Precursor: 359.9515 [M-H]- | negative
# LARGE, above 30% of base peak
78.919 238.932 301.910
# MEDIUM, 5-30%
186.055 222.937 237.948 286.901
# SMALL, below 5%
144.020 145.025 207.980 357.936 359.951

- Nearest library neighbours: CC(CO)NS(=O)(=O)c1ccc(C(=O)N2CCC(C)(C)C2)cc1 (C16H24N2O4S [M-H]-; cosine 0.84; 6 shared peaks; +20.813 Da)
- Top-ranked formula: C10H11BrF3NO3S
- Which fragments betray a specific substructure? 78.919 = bromide
- Rings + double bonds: 4
- Library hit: 4-bromo-N-(1-hydroxypropan-2-yl)-3-(trifluoromethyl)benzene-1-sulfonamide
- Proposed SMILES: CC(CO)NS(=O)(=O)c1ccc(Br)c(C(F)(F)F)c1
- Instrument: Bruker timsTOF Pro 2
- Energy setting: 40 eV
- Collision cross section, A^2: 160.9
